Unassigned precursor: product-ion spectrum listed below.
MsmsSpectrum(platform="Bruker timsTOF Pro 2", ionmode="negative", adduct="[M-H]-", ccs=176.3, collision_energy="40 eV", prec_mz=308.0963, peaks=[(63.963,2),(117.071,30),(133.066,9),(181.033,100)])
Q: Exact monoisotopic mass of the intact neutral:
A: 309.1035
Q: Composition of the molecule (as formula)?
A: C15H19NO4S
Q: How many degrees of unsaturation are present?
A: 7
Q: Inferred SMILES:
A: CC1CCN(S(=O)(=O)c2ccc3c(c2)CCC3)C1C(=O)O
